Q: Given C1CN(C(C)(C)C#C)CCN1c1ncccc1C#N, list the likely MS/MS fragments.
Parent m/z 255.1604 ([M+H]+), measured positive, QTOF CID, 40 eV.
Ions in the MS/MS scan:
over 30% at m/z 146.0719 [C8H8N3+].
5 to 30% at m/z 78.0338 [C5H4N+], 103.0292 [C6H3N2+], 105.0450 [C6H5N2+], 119.0606 [C7H7N2+], 120.0560 [C6H6N3+], 172.0878 [C10H10N3+].
up to 5% at m/z 129.0453 [C8H5N2+], 132.0563 [C7H6N3+], 158.0718 [C9H8N3+].
CCS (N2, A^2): 160.3
